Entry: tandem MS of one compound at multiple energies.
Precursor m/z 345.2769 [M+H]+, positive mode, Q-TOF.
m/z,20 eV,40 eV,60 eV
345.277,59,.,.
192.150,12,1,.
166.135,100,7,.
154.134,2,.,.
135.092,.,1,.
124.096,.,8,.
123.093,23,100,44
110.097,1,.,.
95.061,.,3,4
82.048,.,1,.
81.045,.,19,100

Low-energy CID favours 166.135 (C9H16N3+), whereas high-energy CID favours 81.045 (C4H5N2+).
So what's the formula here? C19H32N6. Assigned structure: CC(C)n1ccnc1CN(C)CC1CCCN(C)C1c1cnn(C)c1.
